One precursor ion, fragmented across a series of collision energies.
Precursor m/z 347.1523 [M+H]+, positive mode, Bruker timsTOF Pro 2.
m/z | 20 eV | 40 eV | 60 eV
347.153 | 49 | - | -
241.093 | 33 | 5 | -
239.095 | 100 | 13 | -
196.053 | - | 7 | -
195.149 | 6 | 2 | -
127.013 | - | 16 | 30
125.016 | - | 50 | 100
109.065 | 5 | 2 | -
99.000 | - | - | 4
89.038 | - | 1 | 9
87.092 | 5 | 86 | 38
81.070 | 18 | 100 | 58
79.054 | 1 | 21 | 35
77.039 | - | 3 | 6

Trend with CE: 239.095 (C12H16ClN2O+) dominant early, 125.016 (C7H6Cl+) dominant late.
Fragments: 239.095 C12H16ClN2O+; 125.016 C7H6Cl+; 87.092 C4H11N2+; 81.070 C6H9+; 79.054 C6H7+
Formula: C19H23ClN2O2
Name: 2-(4-chlorophenyl)-1-[4-(cyclohex-3-ene-1-carbonyl)piperazin-1-yl]ethan-1-one
Smiles: O=C(Cc1ccc(Cl)cc1)N1CCN(C(=O)C2CC=CCC2)CC1
